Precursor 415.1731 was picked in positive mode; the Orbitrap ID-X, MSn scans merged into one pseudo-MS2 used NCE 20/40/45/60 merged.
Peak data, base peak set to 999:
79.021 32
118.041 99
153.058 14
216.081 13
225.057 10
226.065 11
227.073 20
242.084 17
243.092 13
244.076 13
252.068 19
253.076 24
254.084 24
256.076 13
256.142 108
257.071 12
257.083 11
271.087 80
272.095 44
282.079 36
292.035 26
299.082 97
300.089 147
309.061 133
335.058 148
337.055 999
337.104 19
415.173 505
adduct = [M+Na]+
formula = C22H24N4O3
smiles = Cc1cnc(OCC23CCCC2CN(C(=O)Cc2noc4ccccc24)C3)nc1
